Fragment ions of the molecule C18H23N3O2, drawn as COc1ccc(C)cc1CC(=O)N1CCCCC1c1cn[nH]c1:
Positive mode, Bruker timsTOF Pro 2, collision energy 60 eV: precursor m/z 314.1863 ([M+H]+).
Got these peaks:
(105.0706 100) "C8H9+";
(79.0544 33) "C6H7+";
(77.0389 31) "C6H5+";
(103.0550 24) "C8H7+";
(81.0451 20) "C4H5N2+";
(84.0810 14) "C5H10N+";
(80.0497 9) "C5H6N+"
CCS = 174.8
